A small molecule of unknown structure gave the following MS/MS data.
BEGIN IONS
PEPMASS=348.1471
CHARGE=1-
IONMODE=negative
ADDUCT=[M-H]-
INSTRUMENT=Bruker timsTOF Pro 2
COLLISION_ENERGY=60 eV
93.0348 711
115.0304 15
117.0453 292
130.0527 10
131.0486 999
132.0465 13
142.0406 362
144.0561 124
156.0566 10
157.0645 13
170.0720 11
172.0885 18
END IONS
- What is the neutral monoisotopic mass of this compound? 349.1539
- Formula, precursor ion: C19H18N5O2-
- Note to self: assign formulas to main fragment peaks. 142.0406 C8H4N3-, 131.0486 C9H7O-, 93.0348 C6H5O-
- Identify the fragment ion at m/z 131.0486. C9H7O-
- The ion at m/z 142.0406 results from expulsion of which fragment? C11H14N2O2
- Neutral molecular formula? C19H19N5O2
- How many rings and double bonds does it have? 13
- What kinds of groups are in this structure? amide, benzene ring
- Proposed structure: CC(Oc1ccccc1)C(=O)Nc1ccccc1-c1nnnn1C1CC1
